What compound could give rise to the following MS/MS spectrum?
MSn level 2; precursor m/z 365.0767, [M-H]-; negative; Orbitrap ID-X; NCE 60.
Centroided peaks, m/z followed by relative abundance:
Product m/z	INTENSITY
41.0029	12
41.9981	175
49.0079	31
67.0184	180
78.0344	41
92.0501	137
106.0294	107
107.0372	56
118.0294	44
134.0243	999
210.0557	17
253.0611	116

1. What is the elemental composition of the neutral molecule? C19H14N2O6
2. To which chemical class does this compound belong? Benzenoids > Benzene and substituted derivatives > Anilides
3. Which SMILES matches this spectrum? O=C(Nc1ccc(O)c(C(=O)O)c1)c1cccc(NC(=O)c2ccco2)c1
